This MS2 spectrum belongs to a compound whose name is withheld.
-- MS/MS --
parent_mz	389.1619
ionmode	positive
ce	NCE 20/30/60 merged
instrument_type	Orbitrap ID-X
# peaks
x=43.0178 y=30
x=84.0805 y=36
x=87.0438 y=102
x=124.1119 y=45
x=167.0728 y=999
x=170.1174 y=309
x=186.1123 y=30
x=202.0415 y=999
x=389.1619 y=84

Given [M+H]+, one obtains M = 389.1619 - 1.0073 = 388.1546 Da.
Taking C21H25ClN2O3 from the 58 candidates at 5 ppm (-1.9 ppm error, RDBE 10).
Formulas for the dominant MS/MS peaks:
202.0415 C12H9ClN+, loss of C9H17NO3
170.1174 C9H16NO2+, loss of C12H10ClNO
167.0728 C12H9N+, loss of C9H17ClNO3
124.1119 C8H14N+, loss of C13H12ClNO3
87.0438 C4H7O2+, loss of C17H19ClN2O
Fragment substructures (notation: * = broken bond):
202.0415 *C(c1ccc(Cl)cc1)c1ccccn1
170.1174 *C1CCN(CCCC(=O)O)CC1
167.0728 *c1ccc(C(*)c2ccccn2)cc1
124.1119 *CCCN1CCC(*)CC1
Compound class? Benzylethers
What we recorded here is Bepotastine, with formula C21H25ClN2O3 and SMILES O=C(O)CCCN1CCC(OC(c2ccc(Cl)cc2)c2ccccn2)CC1.
